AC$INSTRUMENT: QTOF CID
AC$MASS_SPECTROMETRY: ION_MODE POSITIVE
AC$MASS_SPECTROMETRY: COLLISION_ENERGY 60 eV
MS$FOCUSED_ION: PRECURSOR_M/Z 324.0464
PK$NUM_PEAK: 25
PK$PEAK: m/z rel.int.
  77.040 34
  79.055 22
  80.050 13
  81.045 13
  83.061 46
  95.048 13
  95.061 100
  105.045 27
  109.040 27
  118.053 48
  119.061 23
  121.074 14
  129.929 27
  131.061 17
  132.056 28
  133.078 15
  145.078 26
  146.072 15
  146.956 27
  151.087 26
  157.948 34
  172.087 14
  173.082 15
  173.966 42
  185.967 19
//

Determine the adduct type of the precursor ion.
[M+H]+
Assign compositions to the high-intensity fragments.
173.966 C4H5BrN3+, 157.948 C4H3BrN2+, 132.056 C7H6N3+, 118.053 C7H6N2+, 109.040 C5H5N2O+, 105.045 C6H5N2+, 95.061 C5H7N2+, 83.061 C4H7N2+
Calculated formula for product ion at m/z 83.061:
C4H7N2+
Write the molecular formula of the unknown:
C12H14BrN5O
Ring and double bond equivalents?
8
Detected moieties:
aniline nitrogen, pyrazole, pyrimidine, aryl bromide
Proposed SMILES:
c1(C2OCCC2Nc2ncncc2Br)ccnn1C
